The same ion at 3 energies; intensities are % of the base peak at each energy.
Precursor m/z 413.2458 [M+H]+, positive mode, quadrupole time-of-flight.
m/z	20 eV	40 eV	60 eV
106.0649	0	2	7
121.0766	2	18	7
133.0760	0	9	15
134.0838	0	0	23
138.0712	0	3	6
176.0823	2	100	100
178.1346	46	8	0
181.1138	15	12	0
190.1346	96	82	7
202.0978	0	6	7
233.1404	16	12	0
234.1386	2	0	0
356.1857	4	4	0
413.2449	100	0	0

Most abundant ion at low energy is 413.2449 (C22H30FN6O+); at high energy it is 176.0823 (C9H10N3O+).
FRAGMENTS	233.1404 C12H17N4O+; 181.1138 C10H14FN2+; 176.0823 C9H10N3O+; 133.0760 C8H9N2+
FORMULA	C22H29FN6O
SMILES	CN1CCN(c2ccc(CNC(=O)N3CCN(c4ccccc4F)CC3)cn2)CC1
